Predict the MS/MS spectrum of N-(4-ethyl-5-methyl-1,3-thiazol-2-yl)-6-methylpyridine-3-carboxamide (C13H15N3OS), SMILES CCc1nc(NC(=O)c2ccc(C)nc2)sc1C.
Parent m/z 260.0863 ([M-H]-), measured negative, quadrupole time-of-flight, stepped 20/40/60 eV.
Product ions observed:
92.0516: 92 [C6H6N-]; 117.0465: 35 [C7H5N2-]; 160.0519: 1000; 260.0870: 717 [C13H14N3OS-]
